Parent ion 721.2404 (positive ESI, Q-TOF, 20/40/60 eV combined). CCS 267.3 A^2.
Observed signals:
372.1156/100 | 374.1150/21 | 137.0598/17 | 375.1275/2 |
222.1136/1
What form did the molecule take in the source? [2M+Na]+. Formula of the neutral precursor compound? C17H20FN3O2S. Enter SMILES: CSC1(CNC(=O)c2ccn(-c3ccccc3F)n2)CCOCC1.
